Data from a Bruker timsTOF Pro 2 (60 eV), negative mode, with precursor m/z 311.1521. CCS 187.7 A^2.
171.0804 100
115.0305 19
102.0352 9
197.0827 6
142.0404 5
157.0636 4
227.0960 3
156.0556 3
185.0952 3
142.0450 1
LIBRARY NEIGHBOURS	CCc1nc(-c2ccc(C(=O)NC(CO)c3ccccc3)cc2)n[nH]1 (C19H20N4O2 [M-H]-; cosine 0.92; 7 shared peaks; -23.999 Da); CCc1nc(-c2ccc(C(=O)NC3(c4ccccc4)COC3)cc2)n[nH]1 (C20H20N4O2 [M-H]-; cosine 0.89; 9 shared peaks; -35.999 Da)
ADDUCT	[M-H]-
FORMULA	C17H20N4O2
SMILES	CCc1nc(-c2ccc(C(=O)N3CC(O)C4(CC4)C3)cc2)n[nH]1
